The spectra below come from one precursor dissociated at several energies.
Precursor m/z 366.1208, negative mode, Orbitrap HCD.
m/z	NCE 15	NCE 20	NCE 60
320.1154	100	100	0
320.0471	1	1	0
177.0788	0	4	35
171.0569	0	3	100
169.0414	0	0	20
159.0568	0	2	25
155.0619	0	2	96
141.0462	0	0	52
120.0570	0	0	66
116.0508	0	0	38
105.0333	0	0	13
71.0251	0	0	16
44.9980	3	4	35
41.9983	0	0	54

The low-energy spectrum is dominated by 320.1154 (C17H14N5O2-), the high-energy spectrum by 171.0569 (C10H7N2O-).
Adduct	[M+HCOO]-
Fragments	320.1154 C17H14N5O2-, 177.0788 C8H9N4O-, 171.0569 C10H7N2O-, 159.0568 C9H7N2O-, 155.0619 C10H7N2-, 141.0462 C9H5N2-, 120.0570 C6H6N3-, 116.0508 C8H6N-
Formula	C17H15N5O2
Smiles	Cn1cccc1-c1noc(CNC(=O)c2ccc3[nH]ccc3c2)n1
